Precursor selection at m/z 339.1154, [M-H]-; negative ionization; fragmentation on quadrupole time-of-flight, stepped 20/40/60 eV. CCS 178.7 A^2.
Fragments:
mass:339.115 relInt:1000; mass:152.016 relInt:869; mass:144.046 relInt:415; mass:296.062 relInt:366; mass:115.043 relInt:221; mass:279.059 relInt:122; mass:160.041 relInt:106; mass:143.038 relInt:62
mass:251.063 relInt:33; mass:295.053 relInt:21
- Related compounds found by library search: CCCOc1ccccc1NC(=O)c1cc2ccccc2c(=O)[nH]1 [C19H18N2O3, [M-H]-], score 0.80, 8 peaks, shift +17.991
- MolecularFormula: C19H17FN2O3
- Assign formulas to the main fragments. 296.062 C16H9FN2O3-; 279.059 C16H8FN2O2-; 152.016 C7H3FNO2-; 144.046 C9H6NO-; 115.043 C8H5N-
- Compound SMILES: CC(C)Oc1ccc(F)cc1NC(=O)c1cc2ccccc2c(=O)[nH]1
